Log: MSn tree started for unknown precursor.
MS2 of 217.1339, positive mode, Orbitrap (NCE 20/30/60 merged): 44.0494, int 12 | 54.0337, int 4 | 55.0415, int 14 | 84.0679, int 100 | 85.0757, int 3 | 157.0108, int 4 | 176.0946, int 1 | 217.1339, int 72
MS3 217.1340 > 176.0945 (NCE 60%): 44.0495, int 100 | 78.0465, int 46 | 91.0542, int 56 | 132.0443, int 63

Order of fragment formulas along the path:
C13H17N2O+ -(C3H5)-> C10H12N2O+
1. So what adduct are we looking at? [M+H]+
2. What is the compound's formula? C13H16N2O
3. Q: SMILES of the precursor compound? N1CCN=C1COc1ccccc1C1CC1
4. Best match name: cirazoline
